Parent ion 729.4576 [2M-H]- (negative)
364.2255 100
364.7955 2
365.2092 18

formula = C19H31N3O4
fragments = 364.2255 C19H30N3O4-
instrument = Bruker timsTOF Pro 2
collision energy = 20 eV
ccs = 273.6
